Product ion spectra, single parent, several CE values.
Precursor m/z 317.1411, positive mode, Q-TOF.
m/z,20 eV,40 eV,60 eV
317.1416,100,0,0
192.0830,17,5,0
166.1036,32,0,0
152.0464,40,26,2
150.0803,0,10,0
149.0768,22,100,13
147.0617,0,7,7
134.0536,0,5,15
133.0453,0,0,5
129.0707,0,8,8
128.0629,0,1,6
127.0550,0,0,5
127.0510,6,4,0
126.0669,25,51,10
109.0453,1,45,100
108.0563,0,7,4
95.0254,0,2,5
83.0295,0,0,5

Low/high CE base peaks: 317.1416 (C16H18FN4O2+) / 109.0453 (C7H6F+).
Q: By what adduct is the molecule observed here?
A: [M+H]+
Q: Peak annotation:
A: 192.0830 C11H11FNO+; 166.1036 C10H13FN+; 152.0464 C6H6N3O2+; 149.0768 C10H10F+; 134.0536 C9H7F+; 109.0453 C7H6F+
Q: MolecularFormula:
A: C16H17FN4O2
Q: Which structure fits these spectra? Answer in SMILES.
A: COc1nccc(NC(=O)N2CCCC2c2ccc(F)cc2)n1
